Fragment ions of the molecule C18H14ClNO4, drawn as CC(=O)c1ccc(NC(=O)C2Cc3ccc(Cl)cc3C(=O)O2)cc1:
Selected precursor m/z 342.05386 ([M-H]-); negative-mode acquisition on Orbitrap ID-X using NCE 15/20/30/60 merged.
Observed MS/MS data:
w (<5%):
41.99800 [CNO-] 160.03944 [C9H6NO2-]
m (5-30%):
92.04989 [C6H6N-] 342.05265 [C18H13ClNO4-]
s (>30%):
134.06038 [C8H8NO-] 298.06360 [C17H13ClNO2-]
